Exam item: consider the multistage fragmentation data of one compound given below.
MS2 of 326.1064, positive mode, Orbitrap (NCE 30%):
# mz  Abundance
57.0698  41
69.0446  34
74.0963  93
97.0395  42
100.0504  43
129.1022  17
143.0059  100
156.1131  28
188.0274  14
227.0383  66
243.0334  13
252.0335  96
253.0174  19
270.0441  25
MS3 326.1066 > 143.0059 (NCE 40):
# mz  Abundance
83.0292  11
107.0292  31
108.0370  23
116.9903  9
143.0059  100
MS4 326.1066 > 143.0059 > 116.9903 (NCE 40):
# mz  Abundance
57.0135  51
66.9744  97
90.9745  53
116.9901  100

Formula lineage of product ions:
C15H18ClFN3O2+ -(C8H13N3O2)-> C7H5ClF+ -(C2H2)-> C5H3ClF+
In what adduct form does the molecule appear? [M+H]+. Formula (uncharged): C15H17ClFN3O2. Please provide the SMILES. CCCCNC(=O)Cc1noc(Cc2ccc(F)cc2Cl)n1.
